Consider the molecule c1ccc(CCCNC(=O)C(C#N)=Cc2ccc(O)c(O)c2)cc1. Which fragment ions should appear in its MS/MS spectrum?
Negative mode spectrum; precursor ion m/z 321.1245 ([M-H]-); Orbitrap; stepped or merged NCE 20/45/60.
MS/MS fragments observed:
Major, >30%:
160.0403 / 321.1232
Moderate, 5-30%:
65.9981 / 109.0292 / 159.0324
Minor, <5%:
44.9978 / 131.0376 / 142.0298 / 254.1186
